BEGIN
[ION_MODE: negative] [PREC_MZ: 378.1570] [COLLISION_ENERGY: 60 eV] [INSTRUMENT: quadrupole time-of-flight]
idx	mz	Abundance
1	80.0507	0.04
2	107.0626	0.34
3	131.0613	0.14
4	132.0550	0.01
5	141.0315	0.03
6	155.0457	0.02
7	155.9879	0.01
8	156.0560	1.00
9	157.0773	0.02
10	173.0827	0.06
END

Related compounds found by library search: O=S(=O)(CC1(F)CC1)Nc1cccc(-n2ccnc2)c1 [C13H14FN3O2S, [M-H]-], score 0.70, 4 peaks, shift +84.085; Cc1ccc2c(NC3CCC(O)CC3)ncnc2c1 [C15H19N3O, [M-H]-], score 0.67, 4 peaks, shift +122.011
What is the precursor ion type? [M-H]-
Neutral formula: C20H21N5O3
SMILES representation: c1(C)ccnc(-n2nccc2NC(=O)NC(C)c2ccc3c(c2)OCCO3)c1
